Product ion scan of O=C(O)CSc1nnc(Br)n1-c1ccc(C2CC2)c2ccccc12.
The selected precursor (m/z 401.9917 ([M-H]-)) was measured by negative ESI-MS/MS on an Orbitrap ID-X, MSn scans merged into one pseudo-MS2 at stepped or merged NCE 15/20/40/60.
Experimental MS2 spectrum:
strong (>30%): 78.9186 176.9000
medium (5-30%): 66.0096 358.0003
